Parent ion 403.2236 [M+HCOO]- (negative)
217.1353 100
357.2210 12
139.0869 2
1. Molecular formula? C21H30N2O3
2. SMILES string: O=C(NCC1CCCN(C(=O)CCC2CCOCC2)C1)c1ccccc1
3. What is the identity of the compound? N-({1-[3-(oxan-4-yl)propanoyl]piperidin-3-yl}methyl)benzamide
4. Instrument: Bruker timsTOF Pro 2
5. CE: 40 eV
6. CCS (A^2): 198.2
